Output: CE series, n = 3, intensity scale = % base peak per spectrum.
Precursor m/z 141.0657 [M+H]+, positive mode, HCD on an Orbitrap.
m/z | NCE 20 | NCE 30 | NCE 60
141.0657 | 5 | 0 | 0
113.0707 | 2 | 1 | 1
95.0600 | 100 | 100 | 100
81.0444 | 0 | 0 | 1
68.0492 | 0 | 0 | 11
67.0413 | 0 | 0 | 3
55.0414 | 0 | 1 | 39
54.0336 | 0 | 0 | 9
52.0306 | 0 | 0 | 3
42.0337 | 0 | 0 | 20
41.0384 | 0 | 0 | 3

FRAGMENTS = 95.0600 C5H7N2+
FORMULA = C6H8N2O2
SMILES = Cn1ccc(CC(=O)O)n1
